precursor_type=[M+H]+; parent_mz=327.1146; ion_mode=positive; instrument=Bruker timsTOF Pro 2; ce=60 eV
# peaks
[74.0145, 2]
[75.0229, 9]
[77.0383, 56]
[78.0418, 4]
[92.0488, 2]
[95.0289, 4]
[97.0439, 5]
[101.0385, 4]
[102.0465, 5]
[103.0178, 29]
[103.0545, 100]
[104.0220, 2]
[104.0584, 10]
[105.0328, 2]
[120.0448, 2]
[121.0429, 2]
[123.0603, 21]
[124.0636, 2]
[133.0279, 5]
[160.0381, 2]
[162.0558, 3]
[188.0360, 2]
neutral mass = 326.1067
candidate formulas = C19H19O3P (+0.4 ppm), C18H15FN2O3 (+2.0 ppm), C11H23N2O5PS (+2.4 ppm), C13H24ClFN2S2 (+6.1 ppm); 64 CHNOPSFCl formulas within 10 ppm
formula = C18H15FN2O3
precursor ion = C18H16FN2O3+
smiles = CC(NC(=O)c1ccc2c(c1)C(=O)N(C)C2=O)c1cccc(F)c1
